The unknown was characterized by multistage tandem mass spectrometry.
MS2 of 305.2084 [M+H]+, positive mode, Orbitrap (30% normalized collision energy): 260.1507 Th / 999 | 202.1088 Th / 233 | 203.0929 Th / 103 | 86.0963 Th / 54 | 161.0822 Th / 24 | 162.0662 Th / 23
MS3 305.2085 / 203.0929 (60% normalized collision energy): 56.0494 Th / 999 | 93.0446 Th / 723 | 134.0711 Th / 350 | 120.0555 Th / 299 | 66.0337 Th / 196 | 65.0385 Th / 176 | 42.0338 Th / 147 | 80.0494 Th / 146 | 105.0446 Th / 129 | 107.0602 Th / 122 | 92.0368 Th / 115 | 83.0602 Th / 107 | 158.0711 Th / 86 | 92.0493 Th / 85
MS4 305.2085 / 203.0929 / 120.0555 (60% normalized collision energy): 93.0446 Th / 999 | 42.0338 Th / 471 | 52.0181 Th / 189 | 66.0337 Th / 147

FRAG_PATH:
C15H25N6O+, minus C5H14N2 gives C10H11N4O+, minus C4H5NO gives C6H6N3+
Empirical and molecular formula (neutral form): C15H24N6O
Give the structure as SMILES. Cc1nn(C)c(-n2ccnc2C)c1C(=O)NC(C)CN(C)C
Which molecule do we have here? N-[(2S)-1-(dimethylamino)propan-2-yl]-1,3-dimethyl-5-(2-methyl-1H-imidazol-1-yl)-1H-pyrazole-4-carboxamide
